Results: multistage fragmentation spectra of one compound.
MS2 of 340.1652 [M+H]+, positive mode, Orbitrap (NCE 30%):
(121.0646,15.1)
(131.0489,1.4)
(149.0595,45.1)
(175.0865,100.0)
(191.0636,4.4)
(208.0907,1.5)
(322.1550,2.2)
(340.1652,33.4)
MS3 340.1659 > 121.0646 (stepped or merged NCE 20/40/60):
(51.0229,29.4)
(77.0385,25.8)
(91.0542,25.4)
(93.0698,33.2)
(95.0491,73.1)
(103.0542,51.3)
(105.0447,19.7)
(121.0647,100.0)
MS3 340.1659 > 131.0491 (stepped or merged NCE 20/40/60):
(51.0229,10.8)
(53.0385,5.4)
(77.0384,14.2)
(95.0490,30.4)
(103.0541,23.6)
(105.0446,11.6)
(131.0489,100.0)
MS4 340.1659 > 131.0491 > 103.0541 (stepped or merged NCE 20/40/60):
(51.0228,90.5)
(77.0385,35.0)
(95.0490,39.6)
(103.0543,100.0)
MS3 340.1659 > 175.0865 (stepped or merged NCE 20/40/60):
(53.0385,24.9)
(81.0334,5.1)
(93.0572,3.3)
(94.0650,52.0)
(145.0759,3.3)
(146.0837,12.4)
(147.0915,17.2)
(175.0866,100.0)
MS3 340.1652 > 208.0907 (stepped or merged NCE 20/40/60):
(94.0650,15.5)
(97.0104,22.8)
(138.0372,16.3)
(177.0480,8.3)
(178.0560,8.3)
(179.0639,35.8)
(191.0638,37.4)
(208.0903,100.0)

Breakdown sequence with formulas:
C19H22N3O3+ -(C11H13N3O2)-> C8H9O+
C19H22N3O3+ -(C10H15N3O2)-> C9H7O+ -(CO)-> C8H7+
C19H22N3O3+ -(C9H11NO2)-> C10H11N2O+
formula	C19H21N3O3
smiles	n1(C)cc(-c2ccco2)nc1CCNC(=O)c1ccccc1OCC
